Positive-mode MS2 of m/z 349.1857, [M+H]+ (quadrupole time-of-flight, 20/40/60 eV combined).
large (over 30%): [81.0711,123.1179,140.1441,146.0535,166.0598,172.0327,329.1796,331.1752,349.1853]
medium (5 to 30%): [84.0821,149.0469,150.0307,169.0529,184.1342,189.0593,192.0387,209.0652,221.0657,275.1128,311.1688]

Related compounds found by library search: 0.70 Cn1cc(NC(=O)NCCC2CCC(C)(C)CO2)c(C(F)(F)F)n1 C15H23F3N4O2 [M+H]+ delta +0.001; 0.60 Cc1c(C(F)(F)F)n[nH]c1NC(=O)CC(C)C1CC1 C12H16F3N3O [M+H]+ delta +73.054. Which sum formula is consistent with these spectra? C15H23F3N4O2. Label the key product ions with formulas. 331.1752 C15H22F3N4O+, 329.1796 C15H23F2N4O2+, 275.1128 C11H14F3N4O+, 221.0657 C7H8F3N4O+, 166.0598 C5H7F3N3+, 140.1441 C9H18N+, 123.1179 C9H15+, 81.0711 C6H9+. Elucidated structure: CC(C)CC1(CO)CCCN1C(=O)Nc1cn(C)nc1C(F)(F)F.
